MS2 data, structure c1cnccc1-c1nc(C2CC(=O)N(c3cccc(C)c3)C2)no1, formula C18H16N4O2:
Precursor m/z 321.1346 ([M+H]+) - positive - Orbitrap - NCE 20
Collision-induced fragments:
strong (>30%): 321.1348 [C18H17N4O2+]
medium (5-30%): 148.0503 [C7H6N3O+] 279.1245 [C16H15N4O+] 106.0285 174.0913 [C11H12NO+]
weak (<5%): 293.1403 [C17H17N4O+] 123.0550
